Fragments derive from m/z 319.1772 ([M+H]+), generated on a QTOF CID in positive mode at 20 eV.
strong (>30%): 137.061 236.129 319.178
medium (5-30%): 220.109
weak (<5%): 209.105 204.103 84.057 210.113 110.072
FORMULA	C16H22N4O3
SMILES	CCc1oc(C(=O)N2CC(OC)CC2c2nncn2C)cc1C
